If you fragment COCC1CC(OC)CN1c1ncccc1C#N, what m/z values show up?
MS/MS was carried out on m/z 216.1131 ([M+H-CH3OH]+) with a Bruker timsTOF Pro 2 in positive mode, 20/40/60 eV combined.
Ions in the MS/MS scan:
71.049 [10]
76.018 [13]
80.049 [10]
103.030 [51]
144.056 [87]
182.072 [10]
183.080 [16]
184.088 [67]
216.114 [100]
